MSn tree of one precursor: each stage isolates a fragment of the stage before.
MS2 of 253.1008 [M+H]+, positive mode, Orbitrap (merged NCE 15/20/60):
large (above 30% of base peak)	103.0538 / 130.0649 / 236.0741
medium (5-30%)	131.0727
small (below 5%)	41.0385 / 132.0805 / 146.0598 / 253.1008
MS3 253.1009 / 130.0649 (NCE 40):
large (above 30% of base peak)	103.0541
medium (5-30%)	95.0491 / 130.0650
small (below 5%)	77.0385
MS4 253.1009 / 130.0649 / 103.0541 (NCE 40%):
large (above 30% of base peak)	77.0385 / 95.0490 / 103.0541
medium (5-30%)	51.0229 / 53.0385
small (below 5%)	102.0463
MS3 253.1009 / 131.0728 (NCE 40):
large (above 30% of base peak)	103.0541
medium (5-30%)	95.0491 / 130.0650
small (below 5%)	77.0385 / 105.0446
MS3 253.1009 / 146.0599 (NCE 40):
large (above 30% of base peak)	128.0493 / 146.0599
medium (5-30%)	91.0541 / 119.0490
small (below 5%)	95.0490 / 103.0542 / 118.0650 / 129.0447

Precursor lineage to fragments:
C12H17N2O2S+, minus C3H9NO2S gives C9H8N+, minus CHN gives C8H7+
C12H17N2O2S+, minus C3H8NO2S gives C9H9N+
{"formula": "C12H16N2O2S", "smiles": "NC1c2ccccc2CC1NS(=O)(=O)C1CC1"}
